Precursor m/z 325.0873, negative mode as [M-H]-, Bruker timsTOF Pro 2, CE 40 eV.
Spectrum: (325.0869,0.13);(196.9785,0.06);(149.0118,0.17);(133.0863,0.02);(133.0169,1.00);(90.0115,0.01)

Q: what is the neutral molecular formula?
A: C14H18N2O5S
Q: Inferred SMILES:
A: CCC1(C)CN(S(=O)(=O)c2ccc3[nH]c(=O)oc3c2)CCO1
